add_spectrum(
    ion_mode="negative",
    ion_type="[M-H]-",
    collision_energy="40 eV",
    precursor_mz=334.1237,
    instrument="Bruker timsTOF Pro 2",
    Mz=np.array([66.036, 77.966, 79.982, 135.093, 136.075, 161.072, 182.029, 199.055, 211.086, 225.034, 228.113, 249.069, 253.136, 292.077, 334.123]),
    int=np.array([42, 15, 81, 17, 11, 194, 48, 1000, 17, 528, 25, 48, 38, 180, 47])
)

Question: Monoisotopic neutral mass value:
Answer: 335.1304
Question: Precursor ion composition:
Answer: C16H20N3O3S-
Question: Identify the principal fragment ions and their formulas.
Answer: 292.077 C13H14N3O3S-; 225.034 C9H9N2O3S-; 199.055 C8H11N2O2S-
Question: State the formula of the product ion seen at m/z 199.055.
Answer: C8H11N2O2S-
Question: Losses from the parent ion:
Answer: C3H6 (propene) to 292.077
Question: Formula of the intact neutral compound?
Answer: C16H21N3O3S
Question: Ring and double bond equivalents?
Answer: 8
Question: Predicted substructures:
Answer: amide, sulfonamide, benzene ring
Question: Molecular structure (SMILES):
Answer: CCc1ccc(NC(=O)c2cccn2C(C)C)cc1S(N)(=O)=O
